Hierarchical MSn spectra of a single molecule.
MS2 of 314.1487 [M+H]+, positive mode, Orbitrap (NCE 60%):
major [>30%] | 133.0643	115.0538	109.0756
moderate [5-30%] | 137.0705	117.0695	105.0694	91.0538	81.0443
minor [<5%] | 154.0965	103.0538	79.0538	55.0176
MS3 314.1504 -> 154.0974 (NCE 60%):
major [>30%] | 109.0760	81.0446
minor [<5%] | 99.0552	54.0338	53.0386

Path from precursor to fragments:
C17H20N3O3+ -(C10H8O2)-> C7H12N3O+
{"formula": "C17H19N3O3", "smiles": "c1ccc2c(c1)C(C(=O)O)CC2NC(=O)Cc1ccn(CC)n1"}
